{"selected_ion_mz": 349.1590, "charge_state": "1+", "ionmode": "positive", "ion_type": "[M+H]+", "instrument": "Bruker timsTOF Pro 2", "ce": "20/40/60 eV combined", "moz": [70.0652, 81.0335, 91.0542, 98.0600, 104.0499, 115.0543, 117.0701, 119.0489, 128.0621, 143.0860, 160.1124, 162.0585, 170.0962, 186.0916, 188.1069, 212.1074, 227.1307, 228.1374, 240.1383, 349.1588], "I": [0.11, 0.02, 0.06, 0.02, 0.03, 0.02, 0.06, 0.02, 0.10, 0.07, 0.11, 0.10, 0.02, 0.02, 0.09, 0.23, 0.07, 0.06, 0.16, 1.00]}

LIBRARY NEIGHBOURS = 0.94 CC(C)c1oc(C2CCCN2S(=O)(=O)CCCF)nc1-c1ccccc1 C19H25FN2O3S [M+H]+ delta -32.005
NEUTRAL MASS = 348.1508
FORMULA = C18H24N2O3S
PRECURSOR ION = C18H25N2O3S+
FRAGMENTS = 240.1383 C16H18NO+; 212.1074 C14H14NO+; 162.0585 C6H12NO2S+; 160.1124 C11H14N+; 70.0652 C4H8N+
DIAGNOSTIC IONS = 70.0652 = pyrrolinium (proline/pyrrolidine immonium)
RDBE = 8
NAME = 2-[1-(ethanesulfonyl)pyrrolidin-2-yl]-4-phenyl-5-(propan-2-yl)-1,3-oxazole
SMILES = CCS(=O)(=O)N1CCCC1c1nc(-c2ccccc2)c(C(C)C)o1
